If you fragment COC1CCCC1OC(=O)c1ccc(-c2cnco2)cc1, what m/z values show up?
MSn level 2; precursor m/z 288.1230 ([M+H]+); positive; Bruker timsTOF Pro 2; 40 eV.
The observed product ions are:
91.0545 38
103.0549 5
107.0493 16
116.0496 11
117.0572 13
118.0655 10
135.0446 70
144.0448 12
147.0449 9
149.0234 9
162.0555 19
190.0506 100
Collision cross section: 183.0
